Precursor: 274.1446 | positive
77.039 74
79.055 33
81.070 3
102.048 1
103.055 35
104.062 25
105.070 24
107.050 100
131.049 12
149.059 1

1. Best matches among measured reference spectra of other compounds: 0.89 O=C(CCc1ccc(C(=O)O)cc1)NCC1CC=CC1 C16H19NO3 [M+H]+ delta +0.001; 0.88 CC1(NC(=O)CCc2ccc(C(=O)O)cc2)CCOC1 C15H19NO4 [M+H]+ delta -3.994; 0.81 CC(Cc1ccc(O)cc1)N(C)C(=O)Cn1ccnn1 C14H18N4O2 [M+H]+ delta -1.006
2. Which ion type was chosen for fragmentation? [M+H]+
3. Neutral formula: C16H19NO3
4. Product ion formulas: 131.049 C9H7O+; 107.050 C7H7O+; 105.070 C8H9+; 104.062 C8H8+; 103.055 C8H7+; 81.070 C6H9+; 79.055 C6H7+; 77.039 C6H5+
5. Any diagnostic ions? 77.039 = phenyl
6. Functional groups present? carboxylic acid; amide; benzene ring
7. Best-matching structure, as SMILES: O=C(O)Cc1ccc(CNC(=O)C2CC=CCC2)cc1
8. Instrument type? Bruker timsTOF Pro 2
9. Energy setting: 60 eV
10. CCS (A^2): 170.5
